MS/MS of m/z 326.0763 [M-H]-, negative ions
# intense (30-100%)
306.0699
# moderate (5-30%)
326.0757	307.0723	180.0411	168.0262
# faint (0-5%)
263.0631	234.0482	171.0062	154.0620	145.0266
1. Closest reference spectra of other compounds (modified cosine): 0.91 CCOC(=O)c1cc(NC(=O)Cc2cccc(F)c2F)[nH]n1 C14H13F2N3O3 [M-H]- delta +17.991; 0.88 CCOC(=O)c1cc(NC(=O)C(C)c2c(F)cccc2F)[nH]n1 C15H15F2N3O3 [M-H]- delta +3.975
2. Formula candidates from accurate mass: C9H18N3O8P (+1.3 ppm), C14H12F3N3O3 (+1.5 ppm), C14H15ClF5N (+6.9 ppm), C10H8F3N9O (+9.7 ppm); 70 CHNOPSFCl formulas within 10 ppm
3. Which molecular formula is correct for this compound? C14H12F3N3O3
4. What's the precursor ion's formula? C14H11F3N3O3-
5. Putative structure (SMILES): c1c(F)c(F)cc(F)c1CC(=O)Nc1cc(C(=O)OCC)n[nH]1
6. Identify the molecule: ethyl 5-[2-(2,4,5-trifluorophenyl)acetamido]-1H-pyrazole-3-carboxylate
7. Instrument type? Bruker timsTOF Pro 2
8. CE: 20 eV
9. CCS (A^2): 185.2
